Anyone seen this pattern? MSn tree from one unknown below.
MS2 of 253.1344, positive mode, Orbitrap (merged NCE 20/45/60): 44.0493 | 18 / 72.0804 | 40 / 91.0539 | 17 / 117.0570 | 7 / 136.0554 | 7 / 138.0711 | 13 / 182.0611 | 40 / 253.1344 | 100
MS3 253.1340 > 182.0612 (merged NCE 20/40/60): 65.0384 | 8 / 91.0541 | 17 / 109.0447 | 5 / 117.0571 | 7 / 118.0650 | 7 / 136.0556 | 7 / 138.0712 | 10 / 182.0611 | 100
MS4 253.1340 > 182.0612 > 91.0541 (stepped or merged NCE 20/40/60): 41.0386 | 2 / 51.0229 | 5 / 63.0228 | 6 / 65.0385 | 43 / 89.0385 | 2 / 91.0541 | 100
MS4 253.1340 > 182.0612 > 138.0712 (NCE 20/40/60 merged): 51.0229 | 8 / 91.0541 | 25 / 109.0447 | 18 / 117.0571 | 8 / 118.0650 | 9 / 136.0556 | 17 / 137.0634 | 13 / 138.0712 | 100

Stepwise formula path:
C13H18FN2O2+ -(C4H9N)-> C9H9FNO2+ -(CO2)-> C8H9FN+
{"adduct": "[M+H]+", "formula": "C13H17FN2O2", "smiles": "CCN1CCN(c2ccc(C(=O)O)cc2F)CC1"}
